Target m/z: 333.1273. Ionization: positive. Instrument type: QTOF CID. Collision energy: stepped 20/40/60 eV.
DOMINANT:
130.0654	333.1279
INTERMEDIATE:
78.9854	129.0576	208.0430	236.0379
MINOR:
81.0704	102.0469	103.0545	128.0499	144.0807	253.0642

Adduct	[M+H]+
Formula	C17H20N2O3S
Smiles	CS(=O)(=O)c1ccc(-c2nc(CN3C4CCC3CC4)co2)cc1
